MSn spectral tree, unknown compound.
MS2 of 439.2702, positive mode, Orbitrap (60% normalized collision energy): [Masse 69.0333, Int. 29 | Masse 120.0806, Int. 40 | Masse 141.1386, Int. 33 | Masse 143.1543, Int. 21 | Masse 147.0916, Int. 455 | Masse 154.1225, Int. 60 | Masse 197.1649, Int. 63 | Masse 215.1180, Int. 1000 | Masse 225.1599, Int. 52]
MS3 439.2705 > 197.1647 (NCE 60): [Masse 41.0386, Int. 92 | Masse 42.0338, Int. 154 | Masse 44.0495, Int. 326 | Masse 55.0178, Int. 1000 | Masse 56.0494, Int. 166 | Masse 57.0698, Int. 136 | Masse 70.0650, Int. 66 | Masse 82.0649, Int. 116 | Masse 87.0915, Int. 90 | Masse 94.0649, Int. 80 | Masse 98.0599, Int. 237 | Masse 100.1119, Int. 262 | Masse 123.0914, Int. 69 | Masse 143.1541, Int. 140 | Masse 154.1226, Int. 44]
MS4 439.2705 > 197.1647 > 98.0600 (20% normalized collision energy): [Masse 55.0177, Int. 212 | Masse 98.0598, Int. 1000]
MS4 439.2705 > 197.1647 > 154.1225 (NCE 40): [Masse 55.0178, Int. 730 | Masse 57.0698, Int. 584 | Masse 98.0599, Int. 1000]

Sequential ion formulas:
C25H35N4O3+ -(C14H14N2O2)-> C11H21N2O+ -(C6H13N)-> C5H8NO+
C25H35N4O3+ -(C14H14N2O2)-> C11H21N2O+ -(C2H5N)-> C9H16NO+
What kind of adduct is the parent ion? [M+H]+. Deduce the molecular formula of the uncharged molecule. C25H34N4O3. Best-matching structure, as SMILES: C1CN(CCCC)CCN1C(=O)C1CC(=O)N(c2ccc3c(c2)CCN3C(=O)C2CC2)C1. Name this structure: 4-(4-BUTYLPIPERAZINE-1-CARBONYL)-1-(1-CYCLOPROPANECARBONYL-2,3-DIHYDRO-1H-INDOL-5-YL)PYRROLIDIN-2-ONE.
